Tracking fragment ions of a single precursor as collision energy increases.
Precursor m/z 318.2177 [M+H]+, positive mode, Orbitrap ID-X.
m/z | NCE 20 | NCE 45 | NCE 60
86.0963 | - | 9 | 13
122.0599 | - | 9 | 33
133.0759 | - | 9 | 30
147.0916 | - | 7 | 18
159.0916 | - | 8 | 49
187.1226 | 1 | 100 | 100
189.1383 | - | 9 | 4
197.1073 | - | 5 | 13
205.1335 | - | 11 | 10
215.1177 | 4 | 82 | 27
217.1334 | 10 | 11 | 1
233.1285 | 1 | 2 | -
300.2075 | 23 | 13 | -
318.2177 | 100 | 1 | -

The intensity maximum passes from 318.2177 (C18H28N3O2+) at low energy to 187.1226 (C12H15N2+) at high energy.
1. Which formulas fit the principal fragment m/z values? 300.2075 C18H26N3O+; 217.1334 C13H17N2O+; 215.1177 C13H15N2O+; 205.1335 C12H17N2O+; 197.1073 C13H13N2+; 187.1226 C12H15N2+; 159.0916 C10H11N2+; 147.0916 C9H11N2+
2. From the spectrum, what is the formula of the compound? C18H27N3O2
3. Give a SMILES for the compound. c1(N2CCC(C(=O)N3CCCCC3)CC2)cccc(C(C)O)n1
